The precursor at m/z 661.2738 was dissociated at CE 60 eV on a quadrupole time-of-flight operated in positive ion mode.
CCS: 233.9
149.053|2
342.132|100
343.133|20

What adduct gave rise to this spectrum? [2M+Na]+
Elemental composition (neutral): C17H21NO5
